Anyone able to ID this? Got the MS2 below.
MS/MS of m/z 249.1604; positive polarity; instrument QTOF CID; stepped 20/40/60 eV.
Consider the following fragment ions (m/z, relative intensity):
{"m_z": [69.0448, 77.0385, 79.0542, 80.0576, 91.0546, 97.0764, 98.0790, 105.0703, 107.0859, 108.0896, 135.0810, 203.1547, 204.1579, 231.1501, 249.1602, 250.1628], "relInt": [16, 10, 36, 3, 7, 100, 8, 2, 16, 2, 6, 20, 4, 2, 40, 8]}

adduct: [M+H]+
neutral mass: 248.1525
precursor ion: C14H21N2O2+
fragments: 203.1547 C13H19N2+, 107.0859 C8H11+, 97.0764 C5H9N2+, 79.0542 C6H7+, 69.0448 C3H5N2+
neutral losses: CH2O2 (formic acid (or H2O + CO)) to 203.1547
formula: C14H20N2O2
rdbe: 6
groups: carboxylic acid, pyrazole
smiles: CCc1cnn(C2(C(=O)O)CC3CCC(C3)C2)c1
